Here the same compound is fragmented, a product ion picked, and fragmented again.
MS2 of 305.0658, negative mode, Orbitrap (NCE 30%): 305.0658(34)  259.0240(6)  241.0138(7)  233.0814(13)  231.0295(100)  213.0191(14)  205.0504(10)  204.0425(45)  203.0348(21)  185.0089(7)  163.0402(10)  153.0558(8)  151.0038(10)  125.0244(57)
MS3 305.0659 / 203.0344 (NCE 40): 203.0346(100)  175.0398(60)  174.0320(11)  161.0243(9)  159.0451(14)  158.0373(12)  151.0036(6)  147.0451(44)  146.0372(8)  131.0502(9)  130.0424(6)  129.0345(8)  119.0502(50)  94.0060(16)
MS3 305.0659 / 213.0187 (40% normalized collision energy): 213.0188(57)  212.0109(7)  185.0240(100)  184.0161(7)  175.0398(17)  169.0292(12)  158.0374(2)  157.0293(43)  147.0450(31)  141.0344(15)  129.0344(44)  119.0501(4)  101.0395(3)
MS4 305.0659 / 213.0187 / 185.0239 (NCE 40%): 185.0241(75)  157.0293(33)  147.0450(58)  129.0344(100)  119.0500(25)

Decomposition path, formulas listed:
C15H13O7-, minus C4H6O3 gives C11H7O4-
C15H13O7-, minus C3H8O3 gives C12H5O4-, minus CO gives C11H5O3-
{"adduct": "[M-H]-", "formula": "C15H14O7", "smiles": "CCOC(=O)c1ccc(CC(=O)c2ccc(O)c(O)c2O)o1"}
